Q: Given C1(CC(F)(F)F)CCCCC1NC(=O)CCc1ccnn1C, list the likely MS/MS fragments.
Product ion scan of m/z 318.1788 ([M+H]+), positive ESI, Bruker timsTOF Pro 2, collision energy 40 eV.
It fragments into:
```text
    81.070|5% C6H9+
    95.061|100% C5H7N2+
    109.076|8% C6H9N2+
    123.042|5% C5H6F3+
    125.077|4% C8H10F+
    137.058|3% C6H8F3+
    137.071|26% C7H9N2O+
    145.083|3% C8H11F2+
    154.098|8% C7H12N3O+
    165.089|4% C8H12F3+
    318.179|6% C15H23F3N3O+
```
CCS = 170.7
